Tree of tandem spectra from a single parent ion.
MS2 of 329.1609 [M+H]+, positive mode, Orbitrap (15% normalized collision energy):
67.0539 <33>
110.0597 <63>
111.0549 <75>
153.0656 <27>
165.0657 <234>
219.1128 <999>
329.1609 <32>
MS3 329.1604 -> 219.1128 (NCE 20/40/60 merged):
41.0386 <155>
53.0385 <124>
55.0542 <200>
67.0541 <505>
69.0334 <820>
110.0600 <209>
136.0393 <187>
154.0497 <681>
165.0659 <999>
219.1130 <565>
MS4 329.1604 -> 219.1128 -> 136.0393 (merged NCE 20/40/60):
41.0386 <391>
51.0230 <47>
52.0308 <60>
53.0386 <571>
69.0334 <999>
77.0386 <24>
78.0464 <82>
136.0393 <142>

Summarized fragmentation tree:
C17H21N4O3+ -(C5H6N2O)-> C12H15N2O2+ -(C5H9N)-> C7H6NO2+
Which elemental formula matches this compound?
C17H20N4O3
What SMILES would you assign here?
Cc1ccc(OC2CCN(C(=O)c3cc(C4CC4)on3)CC2)nn1
